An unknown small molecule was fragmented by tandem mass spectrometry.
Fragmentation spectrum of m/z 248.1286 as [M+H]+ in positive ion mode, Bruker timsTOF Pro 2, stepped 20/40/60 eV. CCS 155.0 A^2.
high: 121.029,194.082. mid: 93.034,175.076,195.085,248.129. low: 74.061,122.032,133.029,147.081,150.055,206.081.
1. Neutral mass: 247.1208
2. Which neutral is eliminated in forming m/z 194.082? C4H6
3. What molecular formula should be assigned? C14H17NO3
4. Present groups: amide, alcohol, benzene ring
5. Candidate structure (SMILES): C1(COc2ccccc2C(=O)N2CC(O)C2)CC1
6. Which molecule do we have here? 1-[2-(cyclopropylmethoxy)benzoyl]azetidin-3-ol
